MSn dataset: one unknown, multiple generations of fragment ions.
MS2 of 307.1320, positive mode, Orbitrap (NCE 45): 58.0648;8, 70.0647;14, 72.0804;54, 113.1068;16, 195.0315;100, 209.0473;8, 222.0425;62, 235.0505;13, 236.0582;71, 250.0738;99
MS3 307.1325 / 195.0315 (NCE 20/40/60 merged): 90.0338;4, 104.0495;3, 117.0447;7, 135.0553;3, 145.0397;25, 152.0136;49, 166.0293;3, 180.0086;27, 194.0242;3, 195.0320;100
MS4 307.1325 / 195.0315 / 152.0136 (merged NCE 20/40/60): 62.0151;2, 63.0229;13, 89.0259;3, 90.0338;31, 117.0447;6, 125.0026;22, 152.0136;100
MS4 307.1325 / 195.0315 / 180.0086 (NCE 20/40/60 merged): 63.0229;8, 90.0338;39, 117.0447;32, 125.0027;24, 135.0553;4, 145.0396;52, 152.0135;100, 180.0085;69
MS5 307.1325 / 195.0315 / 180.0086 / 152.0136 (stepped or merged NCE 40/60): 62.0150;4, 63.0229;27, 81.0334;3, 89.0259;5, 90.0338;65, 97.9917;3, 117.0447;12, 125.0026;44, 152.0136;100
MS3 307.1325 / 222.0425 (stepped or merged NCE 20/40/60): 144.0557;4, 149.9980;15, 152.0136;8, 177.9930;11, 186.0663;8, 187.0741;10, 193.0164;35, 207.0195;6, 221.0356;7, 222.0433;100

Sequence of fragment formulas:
C15H20ClN4O+, minus C6H12N2 gives C9H8ClN2O+, minus C2H3O gives C7H5ClN2+
C15H20ClN4O+, minus C6H12N2 gives C9H8ClN2O+, minus CH3 gives C8H5ClN2O+, minus CO gives C7H5ClN2+
C15H20ClN4O+, minus C5H11N gives C10H9ClN3O+
{"adduct": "[M+H]+", "formula": "C15H19ClN4O", "smiles": "COc1cc2ncnc(N3CCCN(C)CC3)c2cc1Cl"}
